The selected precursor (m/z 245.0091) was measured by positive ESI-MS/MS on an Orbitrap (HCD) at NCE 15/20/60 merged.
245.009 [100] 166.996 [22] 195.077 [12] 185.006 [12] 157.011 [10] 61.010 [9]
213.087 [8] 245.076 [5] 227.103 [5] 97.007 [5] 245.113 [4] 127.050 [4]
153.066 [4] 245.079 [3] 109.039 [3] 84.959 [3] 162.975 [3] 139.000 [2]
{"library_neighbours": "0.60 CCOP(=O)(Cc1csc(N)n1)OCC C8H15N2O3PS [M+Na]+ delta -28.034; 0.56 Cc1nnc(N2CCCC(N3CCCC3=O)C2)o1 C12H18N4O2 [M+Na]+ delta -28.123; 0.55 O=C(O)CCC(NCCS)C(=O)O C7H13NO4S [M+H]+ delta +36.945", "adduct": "[M+Na]+", "formula": "C10H7ClN2O2", "smiles": "n1c(C(=O)O)ccn1-c1ccccc1Cl"}
